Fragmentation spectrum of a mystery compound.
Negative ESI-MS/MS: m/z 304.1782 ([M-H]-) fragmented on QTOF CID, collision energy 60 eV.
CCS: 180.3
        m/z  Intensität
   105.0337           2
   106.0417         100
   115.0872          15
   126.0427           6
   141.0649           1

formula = C15H23N5O2
smiles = CCNC(=O)C(C)NC(=O)Nc1cc(C#N)cn1C(C)(C)C
name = 2-{[(1-tert-butyl-4-cyano-1H-pyrrol-2-yl)carbamoyl]amino}-N-ethylpropanamide
